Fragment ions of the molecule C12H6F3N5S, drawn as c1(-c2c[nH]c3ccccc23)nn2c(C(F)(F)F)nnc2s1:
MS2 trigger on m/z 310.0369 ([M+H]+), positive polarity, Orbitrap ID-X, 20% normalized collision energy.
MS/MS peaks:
Peak m/z  Int.  label
142.052  0.282
290.030  0.065  C12H6F2N5S+
310.037  1.000  C12H7F3N5S+
